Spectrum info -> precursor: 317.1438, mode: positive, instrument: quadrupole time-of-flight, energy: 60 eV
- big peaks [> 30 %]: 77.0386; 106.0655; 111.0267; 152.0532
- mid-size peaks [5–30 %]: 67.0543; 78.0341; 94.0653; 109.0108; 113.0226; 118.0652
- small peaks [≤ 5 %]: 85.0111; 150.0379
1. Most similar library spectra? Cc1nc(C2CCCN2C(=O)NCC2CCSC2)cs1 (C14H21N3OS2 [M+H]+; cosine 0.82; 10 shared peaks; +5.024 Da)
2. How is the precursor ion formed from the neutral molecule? [M+H]+
3. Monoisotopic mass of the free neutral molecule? 316.1358
4. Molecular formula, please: C16H20N4OS
5. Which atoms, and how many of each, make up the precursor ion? C16H21N4OS+
6. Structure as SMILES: Cc1nc2c(s1)C(NC(=O)NCCc1ccccn1)CCC2
7. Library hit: 3-(2-methyl-4,5,6,7-tetrahydro-1,3-benzothiazol-7-yl)-1-[2-(pyridin-2-yl)ethyl]urea
